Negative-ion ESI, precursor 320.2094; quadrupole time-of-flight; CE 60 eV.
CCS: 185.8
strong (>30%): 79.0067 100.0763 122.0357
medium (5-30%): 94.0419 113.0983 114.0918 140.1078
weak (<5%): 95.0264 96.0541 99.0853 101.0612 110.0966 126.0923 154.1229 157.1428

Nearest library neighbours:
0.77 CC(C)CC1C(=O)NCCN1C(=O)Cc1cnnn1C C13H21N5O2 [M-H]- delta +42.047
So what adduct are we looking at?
[M-H]-
Formulas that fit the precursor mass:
C16H27N5O2 (+0.6 ppm), C14H32N3O3P (-4.5 ppm), C15H31NO6 (+4.8 ppm), C16H32FNO2S (+9.0 ppm); 10 CHNOPSFCl formulas within 10 ppm
Deduce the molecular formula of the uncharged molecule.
C16H27N5O2
What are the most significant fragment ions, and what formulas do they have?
140.1078 C8H14NO-; 122.0357 C5H4N3O-; 114.0918 C6H12NO-; 113.0983 C7H13O-; 100.0763 C5H10NO-
Structure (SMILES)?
N1(C(=O)Cc2cnnn2C)C(C)CN(C(=O)C(C)(C)C)CC1C
